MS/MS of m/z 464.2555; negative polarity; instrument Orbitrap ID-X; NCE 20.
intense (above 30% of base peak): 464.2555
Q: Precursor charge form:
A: [M-H]-
Q: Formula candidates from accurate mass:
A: C14H34F3N9O5 (-1.6 ppm), C28H31N7 (-2.8 ppm), C16H37F2N5O8 (+3.8 ppm), C21H40ClN3O6 (+4.8 ppm); 52 CHNOPSFCl formulas within 5 ppm
Q: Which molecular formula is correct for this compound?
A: C28H31N7
Q: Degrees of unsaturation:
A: 17
